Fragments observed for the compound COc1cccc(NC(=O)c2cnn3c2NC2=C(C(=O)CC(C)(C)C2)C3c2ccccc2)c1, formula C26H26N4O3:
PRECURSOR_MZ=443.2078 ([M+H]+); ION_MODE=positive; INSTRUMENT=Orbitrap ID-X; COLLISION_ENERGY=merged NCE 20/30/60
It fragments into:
strong (>30%): 260.103 338.150 [C19H20N3O3+] 443.207 [C26H27N4O3+]
medium (5-30%): 83.049 [C5H7O+] 91.054 [C7H7+] 216.113 [C12H14N3O+] 236.082 [C14H10N3O+] 242.093 [C13H12N3O2+] 294.160 [C18H20N3O+] 320.140 [C19H18N3O2+]
weak (<5%): 186.066 [C10H8N3O+] 250.097 [C15H12N3O+]
